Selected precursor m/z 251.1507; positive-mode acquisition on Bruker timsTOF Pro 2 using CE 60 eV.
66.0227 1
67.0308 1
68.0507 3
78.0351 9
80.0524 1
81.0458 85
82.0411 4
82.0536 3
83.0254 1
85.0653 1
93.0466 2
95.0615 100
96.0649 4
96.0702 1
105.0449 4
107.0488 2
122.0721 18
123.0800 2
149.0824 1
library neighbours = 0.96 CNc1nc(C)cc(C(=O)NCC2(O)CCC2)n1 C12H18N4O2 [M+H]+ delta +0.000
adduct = [M+H]+
candidate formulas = C12H18N4O2 (+1.8 ppm), C10H23N2O3P (-4.8 ppm), C7H19ClN8 (+5.2 ppm), C11H22O6 (+7.1 ppm); 7 CHNOPSFCl formulas within 10 ppm
formula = C12H18N4O2
precursor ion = C12H19N4O2+
smiles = CNc1nc(C)cc(C(=O)NC2(C)CCOC2)n1
